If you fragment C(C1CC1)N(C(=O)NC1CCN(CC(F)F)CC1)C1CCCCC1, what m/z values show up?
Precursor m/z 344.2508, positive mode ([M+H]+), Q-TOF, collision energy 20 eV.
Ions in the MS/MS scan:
83.086 6
98.060 38
112.112 2
148.094 3
154.159 62
180.139 53
191.099 94
344.251 100
Collision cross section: 183.5
